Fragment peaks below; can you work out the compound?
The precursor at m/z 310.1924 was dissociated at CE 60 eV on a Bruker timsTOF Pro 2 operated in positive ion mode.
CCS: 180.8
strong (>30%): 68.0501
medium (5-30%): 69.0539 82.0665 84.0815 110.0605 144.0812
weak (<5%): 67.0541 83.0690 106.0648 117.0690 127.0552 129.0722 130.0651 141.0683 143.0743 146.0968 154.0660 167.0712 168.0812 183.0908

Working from [M+H]+: M = 310.1924 - 1.0073 = 309.1851 Da.
Q: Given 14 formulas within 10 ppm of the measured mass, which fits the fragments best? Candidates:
C16H24FN3O2 -0.4 ppm, 90%
C19H23N3O +3.3 ppm, 94%
C9H21F2N9O +4.6 ppm, 90%
C16H27N3OS -7.6 ppm, 89%
C19H23N3O explains the most fragment signal, so it is taken as the formula (+3.3 ppm, 10 rings plus double bonds).
Breaking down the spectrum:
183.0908 C12H11N2+, loss of C7H13NO
144.0812 C10H10N+, loss of C9H14N2O
110.0605 C6H8NO+, loss of C13H16N2
84.0815 C5H10N+, loss of C14H14N2O; tetrahydropyridinium (piperidine type)
82.0665 C5H8N+, loss of C14H16N2O
68.0501 C4H6N+, loss of C15H18N2O
Final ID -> Cc1noc(C)c1CN1CCC(c2c[nH]c3ccccc23)CC1 | C19H23N3O
Some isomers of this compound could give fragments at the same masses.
